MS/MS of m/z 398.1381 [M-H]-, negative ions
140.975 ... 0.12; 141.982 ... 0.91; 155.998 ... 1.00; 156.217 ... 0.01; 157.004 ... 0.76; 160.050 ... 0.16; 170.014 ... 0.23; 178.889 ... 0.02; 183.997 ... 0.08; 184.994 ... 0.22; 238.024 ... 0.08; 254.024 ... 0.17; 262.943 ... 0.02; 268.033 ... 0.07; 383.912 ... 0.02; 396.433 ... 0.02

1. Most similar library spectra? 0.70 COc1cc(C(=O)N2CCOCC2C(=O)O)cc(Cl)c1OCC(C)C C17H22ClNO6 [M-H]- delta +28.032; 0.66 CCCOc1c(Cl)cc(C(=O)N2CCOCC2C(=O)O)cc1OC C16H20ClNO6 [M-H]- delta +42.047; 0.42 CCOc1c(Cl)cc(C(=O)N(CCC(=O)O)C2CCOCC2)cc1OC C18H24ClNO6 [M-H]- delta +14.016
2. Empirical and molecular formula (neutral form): C19H26ClNO6
3. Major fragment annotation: 170.014 C8H7ClO2-, 157.004 C7H6ClO2-, 155.998 C7H5ClO2-
4. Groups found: carboxylic acid; amide; methoxy; benzene ring; aryl chloride
5. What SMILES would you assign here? C1CC(N(CCC(=O)O)C(=O)c2cc(Cl)c(OC(C)C)c(OC)c2)CCO1
6. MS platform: Bruker timsTOF Pro 2
7. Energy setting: 60 eV
8. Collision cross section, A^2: 205.6
